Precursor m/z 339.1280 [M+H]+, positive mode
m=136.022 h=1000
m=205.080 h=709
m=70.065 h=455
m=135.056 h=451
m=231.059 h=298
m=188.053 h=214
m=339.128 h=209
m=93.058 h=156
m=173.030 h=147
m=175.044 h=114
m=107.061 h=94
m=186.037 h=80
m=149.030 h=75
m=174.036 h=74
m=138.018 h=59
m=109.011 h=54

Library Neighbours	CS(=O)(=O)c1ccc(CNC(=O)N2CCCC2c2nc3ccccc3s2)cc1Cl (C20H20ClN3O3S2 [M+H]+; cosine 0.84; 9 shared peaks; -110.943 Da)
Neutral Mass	338.1201
Candidate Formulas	C18H18N4OS (+1.7 ppm), C11H15FN10S (+6.3 ppm), C10H17ClF2N8O (+7.5 ppm); 70 CHNOPSFCl formulas within 10 ppm
Formula	C18H18N4OS
Smiles	O=C(NCc1ccncc1)N1CCCC1c1nc2ccccc2s1
Name	2-(1,3-benzothiazol-2-yl)-N-[(pyridin-4-yl)methyl]pyrrolidine-1-carboxamide
Instrument	Bruker timsTOF Pro 2
Collision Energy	stepped 20/40/60 eV
Ccs	180.3
